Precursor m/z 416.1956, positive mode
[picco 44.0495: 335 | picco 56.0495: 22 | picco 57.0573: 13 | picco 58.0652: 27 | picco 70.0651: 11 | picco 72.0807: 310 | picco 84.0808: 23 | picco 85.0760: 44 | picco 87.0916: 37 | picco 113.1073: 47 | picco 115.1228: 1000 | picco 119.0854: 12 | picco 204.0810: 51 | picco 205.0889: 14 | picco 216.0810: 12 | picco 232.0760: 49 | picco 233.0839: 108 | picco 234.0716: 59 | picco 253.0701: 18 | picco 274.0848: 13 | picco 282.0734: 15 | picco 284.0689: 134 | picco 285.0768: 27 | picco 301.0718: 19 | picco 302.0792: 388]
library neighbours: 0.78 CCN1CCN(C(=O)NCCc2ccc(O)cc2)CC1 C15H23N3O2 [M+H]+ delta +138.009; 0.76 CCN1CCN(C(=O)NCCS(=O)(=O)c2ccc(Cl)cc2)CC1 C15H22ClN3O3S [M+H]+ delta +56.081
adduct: [M+H]+
neutral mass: 415.1871
formula: C23H24F3N3O
groups: phenol, tertiary amine, benzene ring, pyridine, piperazine, trifluoromethyl
smiles: c1cc2cccnc2c(O)c1C(c1ccc(C(F)(F)F)cc1)N1CCN(CC)CC1
instrument: Orbitrap ID-X, MSn scans merged into one pseudo-MS2
collision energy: merged NCE 15/20/40/60
